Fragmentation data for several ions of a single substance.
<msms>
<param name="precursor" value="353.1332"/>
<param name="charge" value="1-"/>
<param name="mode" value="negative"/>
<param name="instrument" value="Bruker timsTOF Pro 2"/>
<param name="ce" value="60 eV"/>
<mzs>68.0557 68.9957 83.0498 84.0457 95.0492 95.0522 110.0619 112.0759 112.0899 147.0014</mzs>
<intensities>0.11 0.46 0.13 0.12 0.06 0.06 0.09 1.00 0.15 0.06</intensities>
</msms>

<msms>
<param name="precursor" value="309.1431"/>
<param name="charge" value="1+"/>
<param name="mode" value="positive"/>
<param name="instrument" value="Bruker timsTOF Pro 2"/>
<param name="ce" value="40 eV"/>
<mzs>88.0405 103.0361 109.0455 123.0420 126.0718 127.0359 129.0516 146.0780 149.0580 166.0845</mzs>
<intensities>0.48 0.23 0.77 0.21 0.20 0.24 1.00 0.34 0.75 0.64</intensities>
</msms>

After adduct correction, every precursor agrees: 308.1350 from 353.1332 as [M+HCOO]-; 308.1358 from 309.1431 as [M+H]+.
1. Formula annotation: C13H19F3N2O3
2. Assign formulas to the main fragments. from the [M+H]+ precursor, 166.0845 C7H11F3N+; 149.0580 C7H8F3+; 146.0780 C7H10F2N+; 129.0516 C4H8F3O+; 109.0455 C4H7F2O+
3. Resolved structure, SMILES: O=C(NC1C2COCC21)N1CCCC(O)(C(F)(F)F)CC1
